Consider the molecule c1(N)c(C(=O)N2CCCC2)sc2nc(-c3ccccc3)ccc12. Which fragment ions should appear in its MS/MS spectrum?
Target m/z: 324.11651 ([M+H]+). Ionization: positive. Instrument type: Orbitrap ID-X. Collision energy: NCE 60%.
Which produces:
72.08068:7 181.07628:11 198.03737:17 223.03285:2 225.04843:100 253.04335:38
